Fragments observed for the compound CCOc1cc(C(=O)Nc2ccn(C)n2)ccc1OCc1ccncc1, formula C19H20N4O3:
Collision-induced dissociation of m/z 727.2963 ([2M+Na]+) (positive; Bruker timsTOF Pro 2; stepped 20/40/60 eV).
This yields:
w 0-5%: 282.087
m 5-30%: 268.069
s 30-100%: 375.144
CCS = 288.9
